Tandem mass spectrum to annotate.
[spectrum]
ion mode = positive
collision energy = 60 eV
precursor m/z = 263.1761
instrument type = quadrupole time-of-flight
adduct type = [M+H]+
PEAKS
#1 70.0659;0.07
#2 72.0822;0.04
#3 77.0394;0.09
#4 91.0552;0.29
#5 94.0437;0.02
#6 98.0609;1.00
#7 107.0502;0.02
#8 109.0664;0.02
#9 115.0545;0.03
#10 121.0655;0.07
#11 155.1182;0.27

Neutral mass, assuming [M+H]+: 263.1761 - 1.0073 = 262.1688 Da.
How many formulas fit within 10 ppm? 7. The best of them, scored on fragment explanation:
C8H22N8S 0.0 ppm, 22%
C12H23FN2O3 -1.7 ppm, 74%
C15H22N2O2 +2.7 ppm, 99%
C10H23ClN6 +5.9 ppm, 26%
C8H19FN8O +8.5 ppm, 75%
Since C15H22N2O2 explains more fragment intensity than any rival, it was chosen (+2.7 ppm, RDBE 6).
Sub-formulas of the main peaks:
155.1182 C8H15N2O+, loss of C7H8O
121.0655 C8H9O+, loss of C7H14N2O
98.0609 C5H8NO+, loss of C10H15NO
91.0552 C7H7+, loss of C8H16N2O2
77.0394 C6H5+, loss of C9H18N2O2; phenyl
72.0822 C4H10N+, loss of C11H13NO2
70.0659 C4H8N+, loss of C11H15NO2; pyrrolinium (proline/pyrrolidine immonium)
Fragment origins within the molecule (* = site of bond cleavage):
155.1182 *CC(C)NC(=O)N1CCCC1
121.0655 *COc1cccc(C)c1
98.0609 *C(=O)N1CCCC1
91.0552 *c1cccc(C)c1
The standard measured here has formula C15H22N2O2 and structure Cc1cccc(OCC(C)NC(=O)N2CCCC2)c1.
Note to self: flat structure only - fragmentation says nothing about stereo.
